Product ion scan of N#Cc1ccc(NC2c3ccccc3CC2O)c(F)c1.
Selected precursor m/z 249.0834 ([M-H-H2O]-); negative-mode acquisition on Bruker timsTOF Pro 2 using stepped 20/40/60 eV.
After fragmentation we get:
S (> 30 %) | 100.0195 120.0257 249.0827 229.0748
M (5–30 %) | 228.0694 114.0211
Ion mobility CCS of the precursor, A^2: 156.7
